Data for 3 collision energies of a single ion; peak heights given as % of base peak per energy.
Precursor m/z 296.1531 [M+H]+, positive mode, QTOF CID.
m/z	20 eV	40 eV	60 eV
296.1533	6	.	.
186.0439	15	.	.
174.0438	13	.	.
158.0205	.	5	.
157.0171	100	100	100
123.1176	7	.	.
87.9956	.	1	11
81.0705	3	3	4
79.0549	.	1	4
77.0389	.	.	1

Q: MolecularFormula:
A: C15H22ClN3O
Q: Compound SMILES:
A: Cc1c(Cl)c(C(=O)N2CC3(CCC3)C2C(C)C)nn1C
